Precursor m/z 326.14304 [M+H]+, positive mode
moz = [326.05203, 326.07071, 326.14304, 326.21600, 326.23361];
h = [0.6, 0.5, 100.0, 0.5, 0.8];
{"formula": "C17H19N5S", "precursor_ion": "C17H20N5S+", "rdbe": "11", "instrument": "Orbitrap ID-X", "collision_energy": "NCE 20"}
